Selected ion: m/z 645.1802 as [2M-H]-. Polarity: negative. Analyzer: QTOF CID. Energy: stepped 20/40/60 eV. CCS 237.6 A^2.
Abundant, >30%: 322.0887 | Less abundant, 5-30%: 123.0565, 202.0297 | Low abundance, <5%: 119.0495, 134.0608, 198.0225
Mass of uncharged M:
323.0940
Write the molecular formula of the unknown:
C14H17N3O4S
functional_groups:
phenol, sulfonamide, benzene ring, pyrazole
Give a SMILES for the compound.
CC(NS(=O)(=O)c1cnn2c1OCCC2)c1cccc(O)c1
